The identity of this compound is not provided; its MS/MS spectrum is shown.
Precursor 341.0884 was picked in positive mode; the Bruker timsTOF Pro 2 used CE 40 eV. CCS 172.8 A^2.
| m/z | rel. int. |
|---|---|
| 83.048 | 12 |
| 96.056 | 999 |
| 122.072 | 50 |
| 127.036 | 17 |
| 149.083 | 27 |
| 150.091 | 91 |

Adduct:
[M+H]+
Formula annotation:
C14H14F2N4O2S
Resolved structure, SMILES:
Cc1cc(F)c(S(=O)(=O)Nc2ccn(CCCC#N)n2)cc1F
Can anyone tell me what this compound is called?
N-[1-(3-cyanopropyl)-1H-pyrazol-3-yl]-2,5-difluoro-4-methylbenzene-1-sulfonamide
